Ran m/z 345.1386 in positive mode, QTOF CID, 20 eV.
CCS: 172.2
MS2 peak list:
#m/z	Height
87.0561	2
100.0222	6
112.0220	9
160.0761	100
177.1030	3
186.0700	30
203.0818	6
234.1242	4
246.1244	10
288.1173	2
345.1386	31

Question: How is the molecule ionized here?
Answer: [M+H]+
Question: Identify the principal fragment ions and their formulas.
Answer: 246.1244 C13H16N3O2+; 234.1242 C12H16N3O2+; 203.0818 C11H11N2O2+; 186.0700 C7H12N3OS+; 160.0761 C10H10NO+; 112.0220 C5H6NS+; 100.0222 C4H6NS+
Question: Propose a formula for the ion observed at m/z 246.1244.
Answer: C13H16N3O2+
Question: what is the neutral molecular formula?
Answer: C17H20N4O2S
Question: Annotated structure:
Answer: Cc1ncsc1CN(C)C(=O)NC1CC(=O)N(c2ccccc2)C1
Question: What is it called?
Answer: 3-methyl-3-[(4-methyl-1,3-thiazol-5-yl)methyl]-1-(5-oxo-1-phenylpyrrolidin-3-yl)urea
